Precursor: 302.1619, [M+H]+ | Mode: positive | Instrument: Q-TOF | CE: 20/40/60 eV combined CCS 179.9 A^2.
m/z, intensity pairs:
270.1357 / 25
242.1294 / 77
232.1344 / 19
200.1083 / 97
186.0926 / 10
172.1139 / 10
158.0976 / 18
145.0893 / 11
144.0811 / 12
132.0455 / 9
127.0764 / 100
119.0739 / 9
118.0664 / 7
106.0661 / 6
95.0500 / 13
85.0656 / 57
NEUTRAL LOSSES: CH4O (methanol) to 270.1357
FORMULA: C15H19N5O2
NAME: 1-(2-methoxyethyl)-N-{4-[(1H-1,2,3,4-tetrazol-5-yl)methyl]phenyl}cyclopropane-1-carboxamide
SMILES: COCCC1(C(=O)Nc2ccc(Cc3nnn[nH]3)cc2)CC1
